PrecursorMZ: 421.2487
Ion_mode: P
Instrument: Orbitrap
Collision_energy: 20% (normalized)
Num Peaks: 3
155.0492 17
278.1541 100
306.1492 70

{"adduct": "[M+H]+", "candidate_formulas": "C26H32N2O3 (+0.3 ppm), C24H34F2N2S (+0.8 ppm), C20H37ClF4O2 (-0.9 ppm); 33 CHNOPSFCl formulas within 5 ppm", "formula": "C26H32N2O3", "smiles": "c1ccc2cc(C(=O)N3C(C(=O)N4CCCC(O)CC4)CC4CCCCC43)ccc2c1"}
